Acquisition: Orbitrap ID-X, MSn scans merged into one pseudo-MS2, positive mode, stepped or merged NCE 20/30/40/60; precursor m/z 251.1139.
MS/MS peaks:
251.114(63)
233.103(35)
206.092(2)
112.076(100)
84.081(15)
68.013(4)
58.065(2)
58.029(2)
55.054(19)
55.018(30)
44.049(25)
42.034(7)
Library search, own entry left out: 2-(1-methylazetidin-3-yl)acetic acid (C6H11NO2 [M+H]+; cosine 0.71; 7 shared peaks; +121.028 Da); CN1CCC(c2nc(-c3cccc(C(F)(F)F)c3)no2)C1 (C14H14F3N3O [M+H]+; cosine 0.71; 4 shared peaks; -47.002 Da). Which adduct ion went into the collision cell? [M+H]+. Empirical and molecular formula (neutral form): C11H14N4O3. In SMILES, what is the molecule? CN1CCC(CNC(=O)c2cc(=O)[nH]cn2)C1=O.
